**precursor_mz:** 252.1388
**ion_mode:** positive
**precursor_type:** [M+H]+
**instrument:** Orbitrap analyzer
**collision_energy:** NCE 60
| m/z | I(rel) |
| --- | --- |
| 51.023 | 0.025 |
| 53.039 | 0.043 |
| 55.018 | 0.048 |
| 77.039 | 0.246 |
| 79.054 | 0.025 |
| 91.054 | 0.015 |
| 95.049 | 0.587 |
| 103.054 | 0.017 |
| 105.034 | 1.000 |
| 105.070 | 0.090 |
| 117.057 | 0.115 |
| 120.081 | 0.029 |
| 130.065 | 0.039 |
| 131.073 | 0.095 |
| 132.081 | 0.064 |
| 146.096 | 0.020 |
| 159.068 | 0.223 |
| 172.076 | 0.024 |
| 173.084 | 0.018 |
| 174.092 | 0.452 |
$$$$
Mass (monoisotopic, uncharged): 251.1310. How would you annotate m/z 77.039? C6H5+. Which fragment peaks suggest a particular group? 105.034 = benzoyl; 77.039 = phenyl. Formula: C17H17NO. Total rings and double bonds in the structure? 10. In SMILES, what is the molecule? Cc1ccc(C)c(NC=CC(=O)c2ccccc2)c1.
